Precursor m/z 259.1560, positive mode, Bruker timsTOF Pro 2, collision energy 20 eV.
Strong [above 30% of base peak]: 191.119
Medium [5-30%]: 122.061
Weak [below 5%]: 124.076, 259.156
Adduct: [M+H]+. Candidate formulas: C14H18N4O (+2.6 ppm), C13H23ClN2O (-4.5 ppm), C13H22O5 (+7.7 ppm), C7H15FN10 (+8.5 ppm); 10 CHNOPSFCl formulas within 10 ppm. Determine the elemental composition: C14H18N4O. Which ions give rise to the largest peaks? 191.119 C11H15N2O+, 124.076 C7H10NO+, 122.061 C7H8NO+. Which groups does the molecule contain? methoxy; tertiary amine; pyridine; pyrrolidine; imidazole. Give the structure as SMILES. c1(CN2CCCC2c2ncc[nH]2)cncc(OC)c1.
